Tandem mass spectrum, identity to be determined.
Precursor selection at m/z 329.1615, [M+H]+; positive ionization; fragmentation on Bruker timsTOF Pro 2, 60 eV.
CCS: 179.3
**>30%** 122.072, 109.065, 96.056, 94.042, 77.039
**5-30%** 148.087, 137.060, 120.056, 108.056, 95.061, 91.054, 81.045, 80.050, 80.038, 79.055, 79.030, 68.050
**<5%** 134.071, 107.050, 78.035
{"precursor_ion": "C17H21N4O3+", "fragments": "122.072 C6H8N3+, 109.065 C7H9O+, 96.056 C4H6N3+, 94.042 C4H4N3+, 77.039 C6H5+", "diagnostic_ions": "77.039 = phenyl", "formula": "C17H20N4O3", "groups": "carboxylic acid, methoxy, tertiary amine, aniline nitrogen, benzene ring, piperazine, pyrimidine", "smiles": "COc1cccc(C(C(=O)O)N2CCN(c3ncccn3)CC2)c1"}
